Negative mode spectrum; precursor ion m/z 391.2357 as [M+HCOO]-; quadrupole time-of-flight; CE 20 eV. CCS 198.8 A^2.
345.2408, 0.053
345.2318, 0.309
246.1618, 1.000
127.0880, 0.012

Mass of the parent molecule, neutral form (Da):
346.2369
Provide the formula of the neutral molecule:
C19H30N4O2
Give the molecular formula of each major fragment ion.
345.2318 C19H29N4O2-, 246.1618 C14H20N3O-
Elucidated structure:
Cc1ccc(CCNC(=O)C2CCCN(C(=O)NCC(C)C)C2)cn1
Common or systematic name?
N1-(2-methylpropyl)-N3-[2-(6-methylpyridin-3-yl)ethyl]piperidine-1,3-dicarboxamide
